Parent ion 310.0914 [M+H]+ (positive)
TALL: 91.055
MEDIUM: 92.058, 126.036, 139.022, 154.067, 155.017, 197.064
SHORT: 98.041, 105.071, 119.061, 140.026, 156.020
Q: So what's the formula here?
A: C15H16FNO3S
Q: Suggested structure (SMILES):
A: c1cc(S(=O)(=O)CCCn2cc(F)ccc2=O)ccc1C
Q: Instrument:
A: Bruker timsTOF Pro 2
Q: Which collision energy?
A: 40 eV
Q: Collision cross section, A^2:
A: 166.2
